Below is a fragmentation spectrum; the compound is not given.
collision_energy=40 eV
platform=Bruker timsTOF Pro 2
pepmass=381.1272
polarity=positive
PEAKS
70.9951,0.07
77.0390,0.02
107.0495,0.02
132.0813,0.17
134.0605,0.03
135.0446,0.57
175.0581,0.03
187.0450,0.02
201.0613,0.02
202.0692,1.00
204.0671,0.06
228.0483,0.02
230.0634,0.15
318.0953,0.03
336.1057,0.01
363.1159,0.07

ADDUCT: [M+H]+
FORMULA: C21H20N2O3S
RDBE: 13
SMILES: C(=O)(O)c1cccc(CNC(=O)Cc2csc(-c3ccc(C)cc3C)n2)c1
